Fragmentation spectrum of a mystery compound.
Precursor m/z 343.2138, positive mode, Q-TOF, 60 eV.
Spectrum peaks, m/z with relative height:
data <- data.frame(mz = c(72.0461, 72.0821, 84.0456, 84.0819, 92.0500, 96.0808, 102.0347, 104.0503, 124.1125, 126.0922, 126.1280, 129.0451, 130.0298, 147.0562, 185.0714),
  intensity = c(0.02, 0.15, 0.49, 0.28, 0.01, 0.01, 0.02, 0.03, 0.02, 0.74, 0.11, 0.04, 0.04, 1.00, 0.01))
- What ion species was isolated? [M+H]+
- Write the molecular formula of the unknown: C19H26N4O2
- Translate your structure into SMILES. CC(CNC(=O)CCn1cnc2ccccc2c1=O)CN1CCCC1
